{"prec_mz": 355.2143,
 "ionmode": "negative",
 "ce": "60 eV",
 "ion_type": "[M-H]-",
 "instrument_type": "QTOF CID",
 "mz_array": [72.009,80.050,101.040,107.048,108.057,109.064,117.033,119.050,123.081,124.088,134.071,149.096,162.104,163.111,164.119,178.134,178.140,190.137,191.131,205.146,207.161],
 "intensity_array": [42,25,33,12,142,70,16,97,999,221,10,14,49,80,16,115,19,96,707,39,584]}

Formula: C20H28N4O2
Smiles: c1cccc(CC(O)C(=O)N2CCC(Cc3n[nH]c(C(C)C)n3)CC2)c1
